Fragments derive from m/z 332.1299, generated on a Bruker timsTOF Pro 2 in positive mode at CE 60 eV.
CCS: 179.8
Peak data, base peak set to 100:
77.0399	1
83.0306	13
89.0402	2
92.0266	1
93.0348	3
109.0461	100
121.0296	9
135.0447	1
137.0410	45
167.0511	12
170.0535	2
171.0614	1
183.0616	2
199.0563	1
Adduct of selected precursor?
[M+H]+
Provide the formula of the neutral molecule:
C18H18FNO4
Inferred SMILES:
COC(=O)c1cc(F)ccc1COc1ccc(C(=O)N(C)C)cc1
